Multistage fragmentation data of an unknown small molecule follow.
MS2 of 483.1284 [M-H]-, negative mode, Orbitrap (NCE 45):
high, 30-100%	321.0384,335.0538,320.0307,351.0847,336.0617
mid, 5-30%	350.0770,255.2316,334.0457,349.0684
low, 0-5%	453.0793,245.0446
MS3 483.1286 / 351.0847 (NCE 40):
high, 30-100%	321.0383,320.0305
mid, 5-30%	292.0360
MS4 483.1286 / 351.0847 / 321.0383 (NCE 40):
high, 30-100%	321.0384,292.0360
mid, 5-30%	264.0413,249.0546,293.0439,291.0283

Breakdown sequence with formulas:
C25H23O10-, minus C5H8O4 gives C20H15O6-, minus C2H6 gives C18H9O6-
{"formula": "C25H24O10", "smiles": "COc1c(-c2ccc(O)cc2)cc(OC)c2c1oc1cc(O)c(OC3OC(CO)C(O)C3O)cc12"}
